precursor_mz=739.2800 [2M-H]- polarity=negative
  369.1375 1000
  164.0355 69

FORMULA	C19H19FN4O3
GROUPS	amide, aniline nitrogen, nitrile, benzene ring, pyridine, piperazine, aryl fluoride
SMILES	Cc1cc(O)cc(=O)n1CC(=O)N1CCN(c2ccc(C#N)cc2F)CC1
NAME	3-fluoro-4-{4-[2-(4-hydroxy-6-methyl-2-oxo-1,2-dihydropyridin-1-yl)acetyl]piperazin-1-yl}benzonitrile
INSTRUMENT	Bruker timsTOF Pro 2
COLLISION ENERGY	40 eV
CCS	264.4
